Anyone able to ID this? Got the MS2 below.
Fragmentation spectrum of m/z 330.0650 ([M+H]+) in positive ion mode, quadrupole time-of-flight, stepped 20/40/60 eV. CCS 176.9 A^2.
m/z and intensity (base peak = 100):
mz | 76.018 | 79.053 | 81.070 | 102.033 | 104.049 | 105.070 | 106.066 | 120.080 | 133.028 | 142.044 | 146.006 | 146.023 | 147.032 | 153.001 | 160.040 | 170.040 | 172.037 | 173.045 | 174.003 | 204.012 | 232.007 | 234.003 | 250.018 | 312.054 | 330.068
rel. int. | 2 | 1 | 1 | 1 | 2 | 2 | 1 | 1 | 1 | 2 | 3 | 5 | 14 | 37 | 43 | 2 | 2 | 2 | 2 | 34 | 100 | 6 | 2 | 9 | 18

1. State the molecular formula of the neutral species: C14H11N5O3S
2. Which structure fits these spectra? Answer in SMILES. Cn1cnc(NC(=O)c2csc(-c3ccc4c(c3)OCO4)n2)n1
3. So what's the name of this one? 2-(1,3-dioxaindan-5-yl)-N-(1-methyl-1H-1,2,4-triazol-3-yl)-1,3-thiazole-4-carboxamide
